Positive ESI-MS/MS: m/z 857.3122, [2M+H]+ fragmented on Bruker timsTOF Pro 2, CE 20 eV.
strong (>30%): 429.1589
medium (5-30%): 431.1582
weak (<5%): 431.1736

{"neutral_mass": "428.1518", "formula": "C21H24N4O4S"}
